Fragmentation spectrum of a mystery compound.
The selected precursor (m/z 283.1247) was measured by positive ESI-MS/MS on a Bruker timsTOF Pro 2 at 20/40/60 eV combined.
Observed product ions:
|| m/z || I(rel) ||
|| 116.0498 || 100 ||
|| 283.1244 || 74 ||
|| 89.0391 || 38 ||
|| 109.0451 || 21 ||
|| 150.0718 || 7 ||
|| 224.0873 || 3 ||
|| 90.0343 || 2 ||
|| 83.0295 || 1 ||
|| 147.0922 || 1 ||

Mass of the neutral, [M+H]+ basis: 283.1247 - 1.0073 = 282.1174 Da
Taking C17H15FN2O from the 27 candidates at 10 ppm (+2.1 ppm error, RDBE 11).
Which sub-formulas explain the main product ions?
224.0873 C15H11FN+, loss of C2H5NO
150.0718 C9H9FN+, loss of C8H7NO
116.0498 C8H6N+, loss of C9H10FNO
109.0451 C7H6F+, loss of C10H10N2O; fluorobenzyl
89.0391 C7H5+, loss of C10H11FN2O
What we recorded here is N-[(3-cyanophenyl)methyl]-2-(2-fluorophenyl)-N-methylacetamide, with formula C17H15FN2O and SMILES c1(CN(C)C(=O)Cc2ccccc2F)cccc(C#N)c1.
